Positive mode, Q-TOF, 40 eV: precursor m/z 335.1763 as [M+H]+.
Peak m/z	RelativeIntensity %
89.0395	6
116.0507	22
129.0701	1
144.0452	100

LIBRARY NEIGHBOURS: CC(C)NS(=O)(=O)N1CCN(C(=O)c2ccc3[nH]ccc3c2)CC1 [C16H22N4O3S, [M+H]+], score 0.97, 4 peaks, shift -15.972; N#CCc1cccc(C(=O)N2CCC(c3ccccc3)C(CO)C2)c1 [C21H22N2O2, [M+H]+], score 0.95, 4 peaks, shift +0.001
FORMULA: C21H22N2O2
SMILES: Cc1ccc(C(=O)N2CCC(c3ccccc3)C(CO)C2)cc1C#N
NAME: 5-[(3R,4R)-3-(hydroxymethyl)-4-phenylpiperidine-1-carbonyl]-2-methylbenzonitrile
